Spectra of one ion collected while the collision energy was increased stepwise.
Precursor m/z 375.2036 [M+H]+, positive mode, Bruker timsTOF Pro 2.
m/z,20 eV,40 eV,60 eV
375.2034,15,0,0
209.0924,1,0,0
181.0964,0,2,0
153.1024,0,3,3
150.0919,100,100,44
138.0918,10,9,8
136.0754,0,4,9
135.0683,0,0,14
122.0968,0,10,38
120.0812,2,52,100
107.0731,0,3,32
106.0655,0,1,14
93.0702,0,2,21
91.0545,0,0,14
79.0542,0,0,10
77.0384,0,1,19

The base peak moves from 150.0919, C9H12NO+, at the lowest energy to 120.0812, C8H10N+, at the highest.
1. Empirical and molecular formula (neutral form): C19H26N4O4
2. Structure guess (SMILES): COc1nc(C)cc(C)c1CNC(=O)CN1C(=O)NC2(CCCCC2)C1=O
